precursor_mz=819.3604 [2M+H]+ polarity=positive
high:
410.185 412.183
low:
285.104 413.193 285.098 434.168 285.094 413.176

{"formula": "C20H28ClN3O4", "fragments": "410.185 C20H29ClN3O4+", "smiles": "O=C(CCNC(=O)NC1CCCCC1)NCCc1cc(Cl)c2c(c1)OCCO2", "instrument": "Bruker timsTOF Pro 2", "collision_energy": "20 eV", "ccs": "278.5"}
